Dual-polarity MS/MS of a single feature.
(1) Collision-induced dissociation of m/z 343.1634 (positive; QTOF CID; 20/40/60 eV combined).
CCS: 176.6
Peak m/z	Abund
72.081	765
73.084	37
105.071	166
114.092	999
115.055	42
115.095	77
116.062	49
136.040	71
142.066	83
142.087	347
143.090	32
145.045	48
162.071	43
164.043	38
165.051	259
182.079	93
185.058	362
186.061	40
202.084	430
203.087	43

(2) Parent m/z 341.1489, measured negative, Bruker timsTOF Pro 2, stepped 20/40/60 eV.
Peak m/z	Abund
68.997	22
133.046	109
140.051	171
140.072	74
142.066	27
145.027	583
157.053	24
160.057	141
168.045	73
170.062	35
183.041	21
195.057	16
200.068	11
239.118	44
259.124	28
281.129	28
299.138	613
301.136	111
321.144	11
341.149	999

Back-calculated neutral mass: 342.1561 from 343.1634 as [M+H]+, 342.1562 from 341.1489 as [M-H]-.
FORMULA: C17H21F3N2O2
FRAGMENTS: from the [M+H]+ precursor, 202.084 C10H11F3N+, 185.058 C10H8F3+, 142.087 C7H12NO2+, 114.092 C6H12NO+, 72.081 C4H10N+
SMILES: CC(=O)NC(C(=O)NC1CC1c1ccccc1C(F)(F)F)C(C)C
